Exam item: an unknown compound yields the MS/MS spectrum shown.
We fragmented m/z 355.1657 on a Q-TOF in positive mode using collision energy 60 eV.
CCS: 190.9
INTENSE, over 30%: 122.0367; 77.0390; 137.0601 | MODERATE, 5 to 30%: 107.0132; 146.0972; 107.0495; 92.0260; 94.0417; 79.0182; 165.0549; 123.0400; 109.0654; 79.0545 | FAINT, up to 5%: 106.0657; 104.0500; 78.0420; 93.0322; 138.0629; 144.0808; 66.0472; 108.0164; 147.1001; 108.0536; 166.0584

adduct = [M+H]+
neutral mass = 354.1580
precursor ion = C20H23N2O4+
fragments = 146.0972 C10H12N+; 137.0601 C8H9O2+; 122.0367 C7H6O2+; 107.0495 C7H7O+; 107.0132 C6H3O2+; 94.0417 C6H6O+; 92.0260 C6H4O+; 77.0390 C6H5+
diagnostic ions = 77.0390 = phenyl
formula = C20H22N2O4
rdbe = 11
groups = amide; lactam; methoxy; benzene ring
smiles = COc1cc(OC)cc(C(=O)NC2CCCN(c3ccccc3)C2=O)c1
name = 3,5-dimethoxy-N-(2-oxo-1-phenylpiperidin-3-yl)benzamide
